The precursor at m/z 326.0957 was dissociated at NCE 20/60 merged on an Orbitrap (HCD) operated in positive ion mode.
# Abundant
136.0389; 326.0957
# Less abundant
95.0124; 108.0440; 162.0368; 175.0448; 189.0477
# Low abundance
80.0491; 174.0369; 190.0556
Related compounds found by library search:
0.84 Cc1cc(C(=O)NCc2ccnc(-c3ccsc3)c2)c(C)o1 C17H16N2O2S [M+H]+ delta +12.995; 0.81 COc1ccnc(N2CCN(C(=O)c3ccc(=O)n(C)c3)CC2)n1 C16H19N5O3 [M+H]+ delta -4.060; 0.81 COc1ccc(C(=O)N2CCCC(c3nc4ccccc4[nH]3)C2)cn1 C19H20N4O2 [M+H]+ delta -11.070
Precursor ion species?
[M+H]+
Monoisotopic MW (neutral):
325.0885
Formula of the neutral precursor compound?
C17H15N3O2S
Which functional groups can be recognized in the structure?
amide, methoxy, pyridine, thiophene
Can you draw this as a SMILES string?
COc1ccc(C(=O)NCc2ccnc(-c3cccs3)c2)cn1
Title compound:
6-methoxy-N-((2-(thiophen-2-yl)pyridin-4-yl)methyl)nicotinamide
